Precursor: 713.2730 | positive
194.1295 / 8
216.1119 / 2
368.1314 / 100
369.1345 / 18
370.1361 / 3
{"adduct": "[2M+Na]+", "neutral_mass": "345.1413", "formula": "C14H18F3N5O2", "smiles": "CCc1nnc(CN2CCCCC2c2nnc(CC(F)(F)F)o2)o1", "instrument": "Bruker timsTOF Pro 2", "collision_energy": "40 eV", "ccs": "250.9"}
